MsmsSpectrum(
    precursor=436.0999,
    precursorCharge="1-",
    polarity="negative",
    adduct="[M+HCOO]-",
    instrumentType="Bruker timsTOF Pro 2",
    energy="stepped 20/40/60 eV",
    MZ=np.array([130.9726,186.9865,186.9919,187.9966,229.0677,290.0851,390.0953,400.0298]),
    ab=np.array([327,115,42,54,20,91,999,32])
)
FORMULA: C18H21N3O3S2
SMILES: Cc1nnc(SCC(=O)NC2(c3ccc4c(c3)OCCO4)CCCC2)s1
